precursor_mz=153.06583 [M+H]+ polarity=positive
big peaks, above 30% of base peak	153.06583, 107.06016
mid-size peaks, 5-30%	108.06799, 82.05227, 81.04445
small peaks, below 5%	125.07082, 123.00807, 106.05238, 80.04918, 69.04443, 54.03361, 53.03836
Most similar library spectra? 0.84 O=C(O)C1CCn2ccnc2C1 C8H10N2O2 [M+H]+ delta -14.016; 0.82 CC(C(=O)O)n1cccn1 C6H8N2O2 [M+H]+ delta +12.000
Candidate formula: C7H8N2O2
Annotated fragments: 107.06016 C6H7N2+, 82.05227 C4H6N2+, 81.04445 C4H5N2+
Unsaturation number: 5
Please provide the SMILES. O=C(O)C1CCc2nccn21
Instrument: Orbitrap ID-X
Collision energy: NCE 20/45/60 merged
